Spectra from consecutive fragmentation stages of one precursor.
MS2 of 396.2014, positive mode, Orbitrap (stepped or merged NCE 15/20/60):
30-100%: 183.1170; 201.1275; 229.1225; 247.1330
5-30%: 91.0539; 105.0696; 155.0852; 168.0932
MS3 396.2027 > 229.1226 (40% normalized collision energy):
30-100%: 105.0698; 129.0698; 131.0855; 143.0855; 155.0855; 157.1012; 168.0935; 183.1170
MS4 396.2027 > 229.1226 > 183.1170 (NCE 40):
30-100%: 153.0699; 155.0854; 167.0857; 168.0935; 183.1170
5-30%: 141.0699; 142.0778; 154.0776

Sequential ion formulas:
C20H30NO7+ -(C5H13NO5)-> C15H17O2+ -(CH2O2)-> C14H15+
Question: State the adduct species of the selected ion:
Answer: [M+NH4]+
Question: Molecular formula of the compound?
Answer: C20H26O7
Question: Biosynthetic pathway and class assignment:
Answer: Terpenoids > Sesquiterpenoids
Question: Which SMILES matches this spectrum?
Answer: C=C(C(=O)OC1CC(C)=CCCC(CO)=CC2OC(=O)C(=C)C21)C(O)CO
Question: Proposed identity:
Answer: cnicin
Question: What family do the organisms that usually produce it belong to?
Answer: Asteraceae
